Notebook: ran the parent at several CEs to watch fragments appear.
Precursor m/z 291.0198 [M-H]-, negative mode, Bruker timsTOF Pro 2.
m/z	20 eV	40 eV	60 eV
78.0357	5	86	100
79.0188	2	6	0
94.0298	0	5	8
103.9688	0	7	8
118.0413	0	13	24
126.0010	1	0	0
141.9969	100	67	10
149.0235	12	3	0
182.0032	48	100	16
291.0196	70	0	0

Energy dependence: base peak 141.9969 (C5H4NO2S-) at low CE -> 78.0357 (C5H4N-) at high CE.
Formula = C11H8N4O4S
Smiles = O=S(=O)(Nc1nnc(-c2ccco2)o1)c1cccnc1
